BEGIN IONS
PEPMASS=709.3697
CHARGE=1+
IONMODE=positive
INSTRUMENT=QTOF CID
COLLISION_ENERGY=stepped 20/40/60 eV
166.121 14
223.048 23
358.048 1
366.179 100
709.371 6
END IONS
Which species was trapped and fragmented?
[2M+Na]+
Formula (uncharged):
C19H25N3O3
List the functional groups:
alcohol, urea, benzene ring, pyridine
Resolved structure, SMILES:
CN(CC1CCCCC1O)C(=O)NCc1cc(=O)[nH]c2ccccc12
